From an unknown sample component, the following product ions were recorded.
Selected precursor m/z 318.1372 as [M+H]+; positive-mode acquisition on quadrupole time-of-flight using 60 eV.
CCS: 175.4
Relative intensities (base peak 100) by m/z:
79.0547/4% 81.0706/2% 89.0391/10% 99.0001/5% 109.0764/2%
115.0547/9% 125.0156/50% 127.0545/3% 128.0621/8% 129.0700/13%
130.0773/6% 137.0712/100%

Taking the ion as [M+H]+, the neutral mass is 318.1372 - 1.0073 = 317.1299 Da.
10 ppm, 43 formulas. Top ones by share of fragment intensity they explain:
C17H20ClN3O +1.4 ppm, 100%
C16H20N3O2P +1.9 ppm, 100%
C15H16FN5O2 +3.5 ppm, 100%
While C17H20ClN3O and C16H20N3O2P explain an equal share of the peaks, the assignment goes to C17H20ClN3O (+1.4 ppm, RDBE 9).
The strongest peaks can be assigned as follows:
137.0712 C7H9N2O+, loss of C10H12ClN
130.0773 C10H10+, loss of C7H11ClN3O
129.0700 C10H9+, loss of C7H12ClN3O
128.0621 C10H8+, loss of C7H13ClN3O
125.0156 C7H6Cl+, loss of C10H15N3O; chlorobenzyl
115.0547 C9H7+, loss of C8H14ClN3O
89.0391 C7H5+, loss of C10H16ClN3O
Fragment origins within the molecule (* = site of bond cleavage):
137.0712 *C(=O)c1c(C)nn(C)c1C
125.0156 *Cc1ccccc1Cl
89.0391 *Cc1ccccc1*
The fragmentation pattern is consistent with Cc1nn(C)c(C)c1C(=O)N1CC(Cc2ccccc2Cl)C1, formula C17H20ClN3O.
